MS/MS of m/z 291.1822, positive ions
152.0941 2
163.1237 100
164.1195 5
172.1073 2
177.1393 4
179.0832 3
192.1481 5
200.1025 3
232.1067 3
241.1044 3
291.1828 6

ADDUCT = [M+H]+
CANDIDATE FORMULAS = C8H22N10S (-0.1 ppm), C15H22N4O2 (+2.2 ppm), C13H27N2O3P (-3.5 ppm), C8H19FN10O (+7.5 ppm); 11 CHNOPSFCl formulas within 10 ppm
FORMULA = C15H22N4O2
FRAGMENTS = 192.1481 C11H18N3+; 164.1195 C9H14N3+; 163.1237 C10H15N2+
NAME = 3-[2-(1-cyclopropyl-1H-imidazol-2-yl)-3,3-dimethylazetidine-1-carbonyl]azetidin-3-ol
SMILES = CC1(C)CN(C(=O)C2(O)CNC2)C1c1nccn1C1CC1
INSTRUMENT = Bruker timsTOF Pro 2
COLLISION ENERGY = 20 eV
CCS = 145.0
